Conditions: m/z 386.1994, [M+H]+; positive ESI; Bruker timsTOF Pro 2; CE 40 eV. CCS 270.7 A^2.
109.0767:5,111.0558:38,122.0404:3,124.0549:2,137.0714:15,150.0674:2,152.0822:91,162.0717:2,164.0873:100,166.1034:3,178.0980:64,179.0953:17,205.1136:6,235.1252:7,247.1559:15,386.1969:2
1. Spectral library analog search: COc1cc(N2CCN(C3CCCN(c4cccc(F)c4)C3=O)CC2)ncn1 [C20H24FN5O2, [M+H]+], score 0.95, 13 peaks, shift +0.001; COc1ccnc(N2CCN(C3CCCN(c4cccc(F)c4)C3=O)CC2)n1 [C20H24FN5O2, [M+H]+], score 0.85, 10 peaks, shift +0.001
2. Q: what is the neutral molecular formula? C20H24FN5O2
3. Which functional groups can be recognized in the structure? lactam; methoxy; tertiary amine; benzene ring; piperazine; pyrimidine; aryl fluoride
4. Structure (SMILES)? COc1cc(N2CCN(C3CCCN(c4ccccc4F)C3=O)CC2)ncn1
